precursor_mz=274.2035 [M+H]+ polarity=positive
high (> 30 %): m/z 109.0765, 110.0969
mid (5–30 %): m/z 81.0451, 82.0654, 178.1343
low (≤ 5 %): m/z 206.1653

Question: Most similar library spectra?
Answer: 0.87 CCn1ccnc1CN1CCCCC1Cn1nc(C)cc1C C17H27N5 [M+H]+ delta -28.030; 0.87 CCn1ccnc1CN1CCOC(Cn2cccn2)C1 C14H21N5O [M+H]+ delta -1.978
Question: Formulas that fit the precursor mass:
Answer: C15H23N5 (+3.2 ppm), C14H28ClN3 (-3.5 ppm), C12H27N5S (-9.1 ppm); 5 CHNOPSFCl formulas within 10 ppm
Question: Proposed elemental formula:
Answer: C15H23N5
Question: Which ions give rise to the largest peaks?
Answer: 178.1343 C10H16N3+; 110.0969 C7H12N+; 109.0765 C6H9N2+; 82.0654 C5H8N+; 81.0451 C4H5N2+
Question: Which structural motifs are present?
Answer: tertiary amine; piperidine; imidazole; pyrazole
Question: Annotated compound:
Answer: 1-[(1-ethyl-1H-imidazol-2-yl)methyl]-2-[(1H-pyrazol-1-yl)methyl]piperidine
Question: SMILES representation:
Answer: CCn1ccnc1CN1CCCCC1Cn1cccn1
Question: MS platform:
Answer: Bruker timsTOF Pro 2
Question: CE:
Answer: 40 eV
Question: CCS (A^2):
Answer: 161.2
